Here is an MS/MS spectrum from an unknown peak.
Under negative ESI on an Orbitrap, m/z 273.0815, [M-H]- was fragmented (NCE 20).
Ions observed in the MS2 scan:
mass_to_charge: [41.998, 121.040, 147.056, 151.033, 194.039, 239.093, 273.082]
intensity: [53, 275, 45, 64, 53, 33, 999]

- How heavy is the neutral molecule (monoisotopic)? 274.0888
- Composition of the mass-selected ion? C13H13N4OS-
- Exercise: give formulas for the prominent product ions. 151.033 C7H7N2S-; 121.040 C6H5N2O-; 41.998 CNO-
- m/z 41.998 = CNO-
- The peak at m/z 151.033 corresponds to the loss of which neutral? C6H6N2O
- Any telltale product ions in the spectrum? 41.998 = cyanate
- Candidate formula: C13H14N4OS
- RDBE: 9
- Which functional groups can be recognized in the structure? amide; pyridine; thiazole
- Give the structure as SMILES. Nc1nc2c(s1)CC(NC(=O)c1ccncc1)CC2
